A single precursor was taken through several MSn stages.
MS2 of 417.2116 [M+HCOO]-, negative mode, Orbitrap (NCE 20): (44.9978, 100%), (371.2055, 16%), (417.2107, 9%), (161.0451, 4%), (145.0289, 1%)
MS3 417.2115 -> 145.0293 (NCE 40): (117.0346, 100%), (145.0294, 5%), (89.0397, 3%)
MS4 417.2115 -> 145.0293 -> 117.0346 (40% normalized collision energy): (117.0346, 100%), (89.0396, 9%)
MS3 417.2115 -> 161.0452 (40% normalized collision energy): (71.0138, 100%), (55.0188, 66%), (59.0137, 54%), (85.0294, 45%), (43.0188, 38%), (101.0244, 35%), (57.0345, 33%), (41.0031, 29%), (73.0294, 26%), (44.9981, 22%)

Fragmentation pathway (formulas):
C20H33O9- -(C14H24O4)-> C6H9O5-
{"formula": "C19H32O7", "smiles": "CC1=CC(=O)CC(C)(C)C1CCC(C)OC1OC(CO)C(O)C(O)C1O", "name": "3,5,5-Trimethyl-4-[3-(beta-D-glucopyranosyloxy)butyl]-2-cyclohexene-1-one", "reported_from": "Epimedium sagittatum, Epimedium grandiflorum"}
